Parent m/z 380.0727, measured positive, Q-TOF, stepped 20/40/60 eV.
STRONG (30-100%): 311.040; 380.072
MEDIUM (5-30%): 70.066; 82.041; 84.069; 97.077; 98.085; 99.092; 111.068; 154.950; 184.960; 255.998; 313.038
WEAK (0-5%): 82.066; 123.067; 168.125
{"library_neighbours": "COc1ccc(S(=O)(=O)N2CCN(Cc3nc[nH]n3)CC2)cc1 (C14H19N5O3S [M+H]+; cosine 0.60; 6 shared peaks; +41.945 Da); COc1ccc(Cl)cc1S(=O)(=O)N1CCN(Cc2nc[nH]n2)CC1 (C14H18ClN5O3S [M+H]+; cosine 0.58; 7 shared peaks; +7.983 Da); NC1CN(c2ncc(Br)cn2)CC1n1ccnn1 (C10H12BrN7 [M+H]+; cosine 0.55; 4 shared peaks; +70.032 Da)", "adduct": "[M+H]+", "formula": "C15H18BrN5O2", "fragments": "311.040 C13H16BrN2O2+, 184.960 C7H6BrO+, 111.068 C4H7N4+", "smiles": "O=C(COc1ccc(Br)cc1)N1CCN(Cc2nc[nH]n2)CC1"}
